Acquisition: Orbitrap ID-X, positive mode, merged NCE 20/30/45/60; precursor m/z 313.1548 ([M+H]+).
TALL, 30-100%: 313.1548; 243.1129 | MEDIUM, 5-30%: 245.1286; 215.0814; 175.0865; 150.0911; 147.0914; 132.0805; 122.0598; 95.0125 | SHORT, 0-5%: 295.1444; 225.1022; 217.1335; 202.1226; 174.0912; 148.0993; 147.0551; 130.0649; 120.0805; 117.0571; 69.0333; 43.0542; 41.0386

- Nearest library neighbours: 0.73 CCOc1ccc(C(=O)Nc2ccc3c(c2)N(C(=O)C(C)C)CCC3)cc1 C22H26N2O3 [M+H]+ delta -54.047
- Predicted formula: C18H20N2O3
- Which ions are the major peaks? 243.1129 C14H15N2O2+, 215.0814 C12H11N2O2+, 175.0865 C10H11N2O+, 147.0914 C9H11N2+, 132.0805 C9H10N+
- Resolved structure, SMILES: C1CCc2ccc(NC(=O)c3ccco3)cc2N1C(=O)C(C)C
